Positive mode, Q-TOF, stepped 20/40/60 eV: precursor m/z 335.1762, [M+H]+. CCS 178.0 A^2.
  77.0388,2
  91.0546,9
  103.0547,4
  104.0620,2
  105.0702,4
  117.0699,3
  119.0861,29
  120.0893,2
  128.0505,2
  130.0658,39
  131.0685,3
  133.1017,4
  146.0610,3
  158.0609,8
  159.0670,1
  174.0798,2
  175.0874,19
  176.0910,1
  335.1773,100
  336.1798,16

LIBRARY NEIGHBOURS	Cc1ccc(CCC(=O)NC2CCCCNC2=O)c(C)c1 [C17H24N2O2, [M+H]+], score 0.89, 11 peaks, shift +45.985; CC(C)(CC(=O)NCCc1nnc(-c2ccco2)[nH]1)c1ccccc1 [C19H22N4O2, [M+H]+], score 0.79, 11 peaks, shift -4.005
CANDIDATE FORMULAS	C21H22N2O2 (+2.4 ppm), C19H27O3P (-2.6 ppm), C14H19FN8O (+7.0 ppm), C14H27FN4S2 (+8.4 ppm), C18H23F5 (-9.2 ppm); 40 CHNOPSFCl formulas within 10 ppm
FORMULA	C21H22N2O2
GROUPS	amide, benzene ring, pyridine
NAME	3-(4-ethylphenyl)-N-[(2-oxo-1,2-dihydroquinolin-4-yl)methyl]propanamide
SMILES	CCc1ccc(CCC(=O)NCc2cc(=O)[nH]c3ccccc23)cc1
